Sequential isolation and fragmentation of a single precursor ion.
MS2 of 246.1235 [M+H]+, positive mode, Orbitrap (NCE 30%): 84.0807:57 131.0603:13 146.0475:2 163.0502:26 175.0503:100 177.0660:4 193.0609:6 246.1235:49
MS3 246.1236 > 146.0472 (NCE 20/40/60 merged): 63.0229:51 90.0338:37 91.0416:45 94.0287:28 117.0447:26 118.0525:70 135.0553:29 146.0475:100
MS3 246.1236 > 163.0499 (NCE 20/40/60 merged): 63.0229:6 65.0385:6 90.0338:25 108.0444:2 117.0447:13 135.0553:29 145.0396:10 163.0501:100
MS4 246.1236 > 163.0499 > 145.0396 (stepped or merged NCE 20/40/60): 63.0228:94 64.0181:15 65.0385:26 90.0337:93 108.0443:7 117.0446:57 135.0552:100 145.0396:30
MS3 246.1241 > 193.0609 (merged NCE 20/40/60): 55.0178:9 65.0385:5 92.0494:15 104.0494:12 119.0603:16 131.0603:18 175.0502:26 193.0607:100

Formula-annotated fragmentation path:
C13H16N3O2+ -(C5H10NO)-> C8H6N2O+
C13H16N3O2+ -(C5H9N)-> C8H7N2O2+ -(H2O)-> C8H5N2O+
formula: C13H15N3O2
smiles: O=C(O)c1cccn2cc(CN3CCCC3)nc12
